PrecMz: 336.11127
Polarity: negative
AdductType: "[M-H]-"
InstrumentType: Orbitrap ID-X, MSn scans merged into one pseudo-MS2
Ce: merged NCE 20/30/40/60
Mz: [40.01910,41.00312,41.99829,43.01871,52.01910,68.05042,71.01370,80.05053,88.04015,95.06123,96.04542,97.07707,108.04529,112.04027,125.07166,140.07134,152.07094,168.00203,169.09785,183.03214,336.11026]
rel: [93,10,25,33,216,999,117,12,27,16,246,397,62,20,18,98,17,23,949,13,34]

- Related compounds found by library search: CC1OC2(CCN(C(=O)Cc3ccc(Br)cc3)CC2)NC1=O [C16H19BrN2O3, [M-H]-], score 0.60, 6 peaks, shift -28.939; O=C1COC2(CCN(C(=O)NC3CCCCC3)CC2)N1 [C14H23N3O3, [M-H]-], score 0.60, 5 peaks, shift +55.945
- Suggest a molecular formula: C16H20ClN3O3
- Write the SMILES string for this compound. CC1OC2(CCN(C(=O)NCc3ccccc3Cl)CC2)NC1=O
